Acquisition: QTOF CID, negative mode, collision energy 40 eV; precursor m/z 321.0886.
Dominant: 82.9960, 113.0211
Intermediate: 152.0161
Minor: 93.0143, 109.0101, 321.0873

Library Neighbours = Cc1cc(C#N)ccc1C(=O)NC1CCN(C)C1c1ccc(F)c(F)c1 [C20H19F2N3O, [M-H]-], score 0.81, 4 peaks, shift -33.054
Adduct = [M-H]-
Neutral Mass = 322.0951
Formula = C16H16F2N2OS
Smiles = c1cscc1C(=O)NC1CCN(C)C1c1ccc(F)c(F)c1
